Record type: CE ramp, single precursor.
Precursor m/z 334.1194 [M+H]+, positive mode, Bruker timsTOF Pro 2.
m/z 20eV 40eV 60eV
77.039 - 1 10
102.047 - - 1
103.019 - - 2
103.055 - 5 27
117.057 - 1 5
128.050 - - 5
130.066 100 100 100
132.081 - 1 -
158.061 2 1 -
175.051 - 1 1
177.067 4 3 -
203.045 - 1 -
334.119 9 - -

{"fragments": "130.066 C9H8N+", "formula": "C19H15N3O3", "smiles": "CN1C(=O)c2ccc(NC(=O)Cc3c[nH]c4ccccc34)cc2C1=O"}
